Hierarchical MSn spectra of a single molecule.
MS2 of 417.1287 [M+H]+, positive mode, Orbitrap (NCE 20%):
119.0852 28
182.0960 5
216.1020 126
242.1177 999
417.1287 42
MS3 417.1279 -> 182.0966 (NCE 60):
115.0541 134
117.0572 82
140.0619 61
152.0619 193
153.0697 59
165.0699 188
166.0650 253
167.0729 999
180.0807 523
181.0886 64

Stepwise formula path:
C21H22FN2O4S+ -(C8H10FNO4S)-> C13H12N+
Formula	C21H21FN2O4S
Class	Indoles and derivatives / Carbazoles
Smiles	O=C(O)CCn1c2c(c3ccccc31)CC(NS(=O)(=O)c1ccc(F)cc1)CC2
Name	Ramatroban
